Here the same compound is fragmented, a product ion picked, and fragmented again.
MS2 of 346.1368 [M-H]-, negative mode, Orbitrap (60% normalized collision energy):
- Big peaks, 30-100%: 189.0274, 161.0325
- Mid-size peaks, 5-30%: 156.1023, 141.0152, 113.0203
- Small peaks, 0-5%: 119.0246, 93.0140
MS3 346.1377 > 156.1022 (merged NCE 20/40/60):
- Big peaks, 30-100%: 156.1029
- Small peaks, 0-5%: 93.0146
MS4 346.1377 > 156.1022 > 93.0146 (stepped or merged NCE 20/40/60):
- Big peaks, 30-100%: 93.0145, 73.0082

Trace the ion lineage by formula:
C15H19F3N3O3- -(C7H5F3N2O)-> C8H14NO2-
Molecular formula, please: C15H20F3N3O3
Connectivity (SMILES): Cn1nc(C(F)(F)F)cc1CC(=O)N1CCCC(CCC(=O)O)C1
